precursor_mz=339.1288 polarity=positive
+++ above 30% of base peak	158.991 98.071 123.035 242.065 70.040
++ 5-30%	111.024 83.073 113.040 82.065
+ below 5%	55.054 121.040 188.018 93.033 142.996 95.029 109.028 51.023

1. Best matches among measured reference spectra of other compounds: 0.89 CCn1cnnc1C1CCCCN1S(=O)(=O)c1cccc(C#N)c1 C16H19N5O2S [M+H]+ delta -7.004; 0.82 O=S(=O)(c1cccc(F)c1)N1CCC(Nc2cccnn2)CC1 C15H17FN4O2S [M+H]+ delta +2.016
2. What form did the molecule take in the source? [M+H]+
3. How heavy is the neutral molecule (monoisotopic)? 338.1213
4. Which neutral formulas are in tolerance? C15H19FN4O2S (+0.7 ppm), C11H22ClF3N2O4 (-1.5 ppm), C12H17F3N4O4 (+3.9 ppm), C9H22Cl2F2N6O (+4.4 ppm), C14H24ClFN2O2S (-4.7 ppm); 35 CHNOPSFCl formulas within 5 ppm
5. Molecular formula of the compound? C15H19FN4O2S
6. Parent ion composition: C15H20FN4O2S+
7. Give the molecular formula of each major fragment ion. 242.065 C11H13FNO2S+; 158.991 C6H4FO2S+; 98.071 C4H8N3+; 83.073 C5H9N+; 70.040 C2H4N3+
8. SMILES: CCn1cnnc1C1CCCCN1S(=O)(=O)c1ccccc1F
9. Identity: 2-(4-ETHYL-4H-1,2,4-TRIAZOL-3-YL)-1-(2-FLUOROBENZENESULFONYL)PIPERIDINE
10. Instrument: Orbitrap ID-X
11. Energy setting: NCE 60
